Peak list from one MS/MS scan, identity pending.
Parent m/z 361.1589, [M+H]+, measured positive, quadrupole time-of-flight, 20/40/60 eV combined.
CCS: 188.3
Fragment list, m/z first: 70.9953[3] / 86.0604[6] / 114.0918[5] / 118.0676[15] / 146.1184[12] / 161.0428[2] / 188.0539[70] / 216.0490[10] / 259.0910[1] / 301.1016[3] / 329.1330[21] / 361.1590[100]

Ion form [M+H]+; neutral M computed as 361.1589 - 1.0073 = 360.1516.
Formula: C19H24N2O3S, +2.4 ppm, RDBE 9 (one of 86 candidates at 10 ppm).
The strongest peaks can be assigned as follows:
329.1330 C18H21N2O2S+, loss of methanol (CH4O)
216.0490 C12H10NOS+, loss of C7H15NO2
188.0539 C11H10NS+, loss of C8H15NO3
146.1184 C7H16NO2+, loss of C12H9NOS
86.0604 C4H8NO+, loss of C15H17NO2S
Observed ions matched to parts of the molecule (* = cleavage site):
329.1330 *CCC1COCCN1C(=O)Cc1csc(-c2ccc(C)cc2)n1
216.0490 *C(=O)Cc1csc(-c2ccc(C)cc2)n1
188.0539 *Cc1csc(-c2ccc(C)cc2)n1
146.1184 *N1CCOCC1CCOC
Final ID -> COCCC1COCCN1C(=O)Cc1csc(-c2ccc(C)cc2)n1 | C19H24N2O3S
